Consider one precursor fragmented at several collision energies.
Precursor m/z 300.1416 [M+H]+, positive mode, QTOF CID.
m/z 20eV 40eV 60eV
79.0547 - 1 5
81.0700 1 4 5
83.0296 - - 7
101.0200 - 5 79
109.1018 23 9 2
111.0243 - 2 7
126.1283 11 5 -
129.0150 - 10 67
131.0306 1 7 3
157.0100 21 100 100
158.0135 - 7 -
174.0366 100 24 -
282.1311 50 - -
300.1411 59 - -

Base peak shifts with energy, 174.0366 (C7H6F2NO2+) first, then 157.0100 (C7H3F2O2+) at the top of the ramp.
Question: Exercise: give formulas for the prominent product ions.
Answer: 282.1311 C15H18F2NO2+, 174.0366 C7H6F2NO2+, 157.0100 C7H3F2O2+, 129.0150 C6H3F2O+, 126.1283 C8H16N+, 109.1018 C8H13+, 101.0200 C5H3F2+
Question: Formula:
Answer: C15H19F2NO3
Question: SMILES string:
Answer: O=C(NC1CCCCCC1CO)c1cc(F)c(O)c(F)c1
